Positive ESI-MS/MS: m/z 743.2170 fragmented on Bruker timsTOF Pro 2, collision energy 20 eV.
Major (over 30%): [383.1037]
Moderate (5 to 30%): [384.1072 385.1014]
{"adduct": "[2M+Na]+", "neutral_mass": "360.1144", "formula": "C18H20N2O4S", "fragments": "383.1037 C18H20N2NaO4S+"}
